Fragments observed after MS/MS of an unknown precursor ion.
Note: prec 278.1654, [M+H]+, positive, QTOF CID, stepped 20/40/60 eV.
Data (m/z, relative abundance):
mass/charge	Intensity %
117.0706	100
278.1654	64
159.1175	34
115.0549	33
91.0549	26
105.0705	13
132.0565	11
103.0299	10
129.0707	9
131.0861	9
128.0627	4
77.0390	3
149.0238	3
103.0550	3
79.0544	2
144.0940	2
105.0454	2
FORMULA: C18H19N3
SMILES: CC(C)C1c2ccccc2CCN1c1cccc(C#N)n1
